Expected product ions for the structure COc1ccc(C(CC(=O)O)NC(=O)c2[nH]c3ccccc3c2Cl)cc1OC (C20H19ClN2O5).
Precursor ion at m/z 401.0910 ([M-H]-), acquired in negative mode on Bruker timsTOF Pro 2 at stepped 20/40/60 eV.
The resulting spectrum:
m/z 133.016, rel 3
m/z 150.012, rel 75
m/z 193.017, rel 100
m/z 207.066, rel 5
m/z 341.070, rel 8
m/z 357.101, rel 3
m/z 401.092, rel 57
